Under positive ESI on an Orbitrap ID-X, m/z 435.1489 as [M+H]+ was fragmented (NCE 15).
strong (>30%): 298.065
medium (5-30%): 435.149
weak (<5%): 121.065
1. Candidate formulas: C23H22N4O3S (+0.8 ppm), C17H23N8O2PS (+3.2 ppm), C28H19FN2O2 (-3.3 ppm); 116 CHNOPSFCl formulas within 5 ppm
2. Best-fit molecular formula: C23H22N4O3S
3. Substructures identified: amide; methoxy; thioether; benzene ring; pyrimidine
4. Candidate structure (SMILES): COc1ccccc1CNC(=O)CSc1nc2c(-c3ccccc3)c[nH]c2c(=O)n1C
